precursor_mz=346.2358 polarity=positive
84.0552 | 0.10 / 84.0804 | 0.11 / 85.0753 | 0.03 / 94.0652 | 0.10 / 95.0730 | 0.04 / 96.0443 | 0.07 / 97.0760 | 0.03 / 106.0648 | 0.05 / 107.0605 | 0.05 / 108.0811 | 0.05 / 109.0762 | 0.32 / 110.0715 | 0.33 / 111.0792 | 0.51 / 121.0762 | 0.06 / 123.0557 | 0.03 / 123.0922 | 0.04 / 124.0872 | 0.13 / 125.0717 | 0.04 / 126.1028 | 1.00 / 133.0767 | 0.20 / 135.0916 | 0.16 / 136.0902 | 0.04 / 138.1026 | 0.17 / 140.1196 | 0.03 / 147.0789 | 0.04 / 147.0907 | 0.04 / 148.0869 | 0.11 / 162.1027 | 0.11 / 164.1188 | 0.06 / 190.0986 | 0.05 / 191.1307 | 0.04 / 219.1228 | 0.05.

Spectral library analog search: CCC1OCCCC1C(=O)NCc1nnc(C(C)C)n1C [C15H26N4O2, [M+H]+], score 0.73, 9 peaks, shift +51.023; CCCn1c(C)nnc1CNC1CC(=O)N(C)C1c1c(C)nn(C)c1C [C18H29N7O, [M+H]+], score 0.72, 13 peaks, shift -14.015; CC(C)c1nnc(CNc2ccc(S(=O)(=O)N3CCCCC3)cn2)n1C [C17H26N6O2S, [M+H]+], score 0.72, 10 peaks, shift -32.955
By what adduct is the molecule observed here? [M+H]+
Determine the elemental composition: C17H27N7O
Which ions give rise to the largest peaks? 138.1026 C7H12N3+; 133.0767 C8H9N2+; 126.1028 C6H12N3+; 110.0715 C5H8N3+; 109.0762 C6H9N2+
functional_groups: lactam, secondary amine, pyrazole
Q: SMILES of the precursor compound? Cc1c(C2C(NCc3nnc(C(C)C)n3C)CC(=O)N2C)cnn1C
Instrument: Bruker timsTOF Pro 2
Which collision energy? 60 eV
Collision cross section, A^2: 185.3
